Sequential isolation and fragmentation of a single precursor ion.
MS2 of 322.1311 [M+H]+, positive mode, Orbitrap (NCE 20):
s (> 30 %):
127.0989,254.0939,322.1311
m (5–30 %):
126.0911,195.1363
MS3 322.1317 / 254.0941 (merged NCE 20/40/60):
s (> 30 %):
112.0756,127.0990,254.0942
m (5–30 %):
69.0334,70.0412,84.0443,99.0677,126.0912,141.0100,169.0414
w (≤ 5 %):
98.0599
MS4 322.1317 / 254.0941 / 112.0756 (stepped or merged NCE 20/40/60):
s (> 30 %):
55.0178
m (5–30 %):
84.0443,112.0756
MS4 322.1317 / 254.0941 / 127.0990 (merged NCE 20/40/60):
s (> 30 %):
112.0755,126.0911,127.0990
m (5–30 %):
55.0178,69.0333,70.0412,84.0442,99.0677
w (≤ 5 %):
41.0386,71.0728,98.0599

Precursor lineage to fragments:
C16H21ClN3O2+, minus C3H4N2 gives C13H17ClNO2+, minus C7H7ClO gives C6H10NO+
C16H21ClN3O2+, minus C3H4N2 gives C13H17ClNO2+, minus C6H4ClO gives C7H13NO+
FORMULA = C16H20ClN3O2
SMILES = CC(C)(Oc1ccc(Cl)cc1)C(=O)NCCCn1ccnc1
